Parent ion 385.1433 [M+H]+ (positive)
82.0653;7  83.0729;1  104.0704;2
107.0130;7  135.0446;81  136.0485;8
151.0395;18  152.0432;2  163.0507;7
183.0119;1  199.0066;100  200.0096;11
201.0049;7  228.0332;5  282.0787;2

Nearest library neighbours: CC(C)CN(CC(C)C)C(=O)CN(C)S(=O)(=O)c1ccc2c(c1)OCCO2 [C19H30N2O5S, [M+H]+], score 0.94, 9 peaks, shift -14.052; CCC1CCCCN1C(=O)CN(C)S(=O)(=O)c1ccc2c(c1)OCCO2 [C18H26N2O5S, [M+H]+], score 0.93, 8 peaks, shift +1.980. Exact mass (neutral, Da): 384.1355. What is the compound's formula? C17H24N2O6S. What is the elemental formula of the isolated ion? C17H25N2O6S+. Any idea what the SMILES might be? CCN(CC(=O)O)C1CCN(S(=O)(=O)c2ccc3c(c2)OCCO3)CC1. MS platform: Bruker timsTOF Pro 2. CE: 40 eV. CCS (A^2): 188.8.
